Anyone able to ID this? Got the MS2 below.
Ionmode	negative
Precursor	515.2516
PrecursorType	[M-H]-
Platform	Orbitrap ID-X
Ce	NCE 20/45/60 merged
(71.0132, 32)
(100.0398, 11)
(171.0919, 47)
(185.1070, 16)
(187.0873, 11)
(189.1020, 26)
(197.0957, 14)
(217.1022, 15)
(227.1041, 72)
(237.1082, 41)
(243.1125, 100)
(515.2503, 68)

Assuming [M-H]-, subtracting the adduct gives 515.2516 + 1.0073 = 516.2589 Da for the neutral.
Mass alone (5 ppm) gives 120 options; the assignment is C29H35F3N2O3, error -2.1 ppm, RDBE 12.
Peak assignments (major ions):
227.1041 C13H14F3-, loss of C16H20N2O3
189.1020 C11H13N2O-, loss of C18H21F3O2
185.1070 C12H13N2-, loss of C17H21F3O3
171.0919 C11H11N2-, loss of C18H23F3O3
71.0132 C3H3O2-, loss of C26H31F3N2O
Fragmentation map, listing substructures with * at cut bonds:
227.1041 *c1ccc(C2CCCCC2)c(C(F)(F)F)c1
Structure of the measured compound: Siponimod, C29H35F3N2O3, CCc1cc(C(C)=NOCc2ccc(C3CCCCC3)c(C(F)(F)F)c2)ccc1CN1CC(C(=O)O)C1.
